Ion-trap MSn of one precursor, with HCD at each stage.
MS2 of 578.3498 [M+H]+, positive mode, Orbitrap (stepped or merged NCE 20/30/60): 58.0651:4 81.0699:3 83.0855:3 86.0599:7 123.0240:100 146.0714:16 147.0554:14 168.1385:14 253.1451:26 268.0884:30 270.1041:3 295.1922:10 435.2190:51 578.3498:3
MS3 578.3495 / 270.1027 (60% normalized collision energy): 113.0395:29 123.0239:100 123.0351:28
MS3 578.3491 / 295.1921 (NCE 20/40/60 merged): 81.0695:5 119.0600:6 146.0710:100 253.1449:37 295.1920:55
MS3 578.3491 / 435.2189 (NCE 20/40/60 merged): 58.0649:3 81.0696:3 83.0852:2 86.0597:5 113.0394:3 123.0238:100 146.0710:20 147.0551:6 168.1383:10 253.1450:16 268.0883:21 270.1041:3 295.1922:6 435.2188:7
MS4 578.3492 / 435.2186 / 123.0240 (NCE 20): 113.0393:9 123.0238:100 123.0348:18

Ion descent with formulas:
C33H45FN5O3+, minus C15H22FNO3 gives C18H23N4+
C33H45FN5O3+, minus C8H17NO gives C25H28FN4O2+, minus C18H24N4O gives C7H4FO+
1. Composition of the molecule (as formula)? C33H44FN5O3
2. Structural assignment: CC(C)NC(=O)C1CCC(n2c(NC(=O)c3ccc(F)cc3)nc3ccc(CN4CCC(C(C)(C)O)CC4)cc32)CC1
3. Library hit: Belizatinib
